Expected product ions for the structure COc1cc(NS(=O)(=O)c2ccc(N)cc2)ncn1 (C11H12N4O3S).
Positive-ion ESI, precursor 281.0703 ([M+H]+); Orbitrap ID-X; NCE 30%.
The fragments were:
68.0492	3
92.0493	34
107.0854	3
108.0442	57
110.0600	5
126.0661	44
135.0804	5
156.0114	100
174.0664	2
188.0128	9
215.0935	24
281.0721	7
